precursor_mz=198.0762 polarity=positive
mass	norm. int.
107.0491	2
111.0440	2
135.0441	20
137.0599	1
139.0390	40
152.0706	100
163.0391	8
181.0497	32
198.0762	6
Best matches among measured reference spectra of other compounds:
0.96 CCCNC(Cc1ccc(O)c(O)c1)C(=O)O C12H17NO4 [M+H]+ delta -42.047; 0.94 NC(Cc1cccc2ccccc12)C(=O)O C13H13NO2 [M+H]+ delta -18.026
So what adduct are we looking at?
[M+H]+
MolecularFormula:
C9H11NO4
What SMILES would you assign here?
c1cc(O)c(O)cc1CC(N)C(=O)O
Assigned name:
Dl-dopa
Most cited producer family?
Fabaceae
Instrument:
Orbitrap ID-X
Collision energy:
20% (normalized)
